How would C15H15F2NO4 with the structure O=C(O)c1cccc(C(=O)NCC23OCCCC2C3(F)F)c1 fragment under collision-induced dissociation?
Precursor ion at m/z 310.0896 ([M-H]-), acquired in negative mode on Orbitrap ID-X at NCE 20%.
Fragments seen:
++ (5-30%)	120.0449 / 164.0348 / 196.0769 / 226.0871 / 266.0858
+++ (>30%)	260.0925 / 310.0895
